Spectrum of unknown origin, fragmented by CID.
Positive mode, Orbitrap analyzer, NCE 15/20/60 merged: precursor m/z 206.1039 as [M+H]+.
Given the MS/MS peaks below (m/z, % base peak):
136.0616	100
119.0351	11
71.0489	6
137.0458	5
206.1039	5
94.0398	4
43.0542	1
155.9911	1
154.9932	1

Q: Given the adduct [M+H]+, what is the neutral mass? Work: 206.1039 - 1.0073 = 205.0966 Da.
Against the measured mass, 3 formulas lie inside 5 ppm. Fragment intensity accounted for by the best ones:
C9H11N5O +1.3 ppm, 98%
C9H19NS2 +3.6 ppm, 5%
C6H12FN5O2 -4.3 ppm, 6%
On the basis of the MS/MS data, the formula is C9H11N5O (+1.3 ppm; 7 rings and double bonds).
Working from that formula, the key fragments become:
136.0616 C5H6N5+, loss of C4H6O; protonated adenine
119.0351 C5H3N4+, loss of C4H9NO
71.0489 C4H7O+, loss of C5H5N5
Substructure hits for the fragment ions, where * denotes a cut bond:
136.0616 *n1cnc2c(N)ncnc21
119.0351 *c1ncnc2c1ncn2*
71.0489 *C1CCCO1
Note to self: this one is Nc1ncnc2c1ncn2C1CCCO1, C9H11N5O.
What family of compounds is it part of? Imidazopyrimidines / Purines and purine derivatives
